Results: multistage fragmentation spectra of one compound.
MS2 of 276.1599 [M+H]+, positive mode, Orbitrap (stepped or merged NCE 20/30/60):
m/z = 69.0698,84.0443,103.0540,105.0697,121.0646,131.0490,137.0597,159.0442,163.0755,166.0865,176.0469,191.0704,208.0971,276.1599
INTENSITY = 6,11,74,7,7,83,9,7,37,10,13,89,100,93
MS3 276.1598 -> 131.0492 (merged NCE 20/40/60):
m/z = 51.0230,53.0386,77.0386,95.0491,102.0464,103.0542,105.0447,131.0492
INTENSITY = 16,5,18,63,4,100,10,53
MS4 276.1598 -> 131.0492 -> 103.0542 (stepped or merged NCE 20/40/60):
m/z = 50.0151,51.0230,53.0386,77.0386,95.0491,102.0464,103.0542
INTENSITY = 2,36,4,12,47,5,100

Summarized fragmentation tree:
C16H22NO3+ -(C7H15NO2)-> C9H7O+ -(CO)-> C8H7+
{"formula": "C16H21NO3", "class": "Organoheterocyclic compounds > Pyrrolidines > Phenylpyrrolidines", "smiles": "COc1ccc(C2CNC(=O)C2)cc1OC1CCCC1", "name": "Rolipram"}
